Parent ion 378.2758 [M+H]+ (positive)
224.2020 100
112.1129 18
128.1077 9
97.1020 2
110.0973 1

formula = C21H35N3O3
fragments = 224.2020 C14H26NO+; 128.1077 C7H14NO+; 112.1129 C7H14N+
smiles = C1(c2nnc(C3CCOCC3)o2)CCCCN1CCOC1CCCCCC1
instrument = Bruker timsTOF Pro 2
collision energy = 40 eV
ccs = 201.1
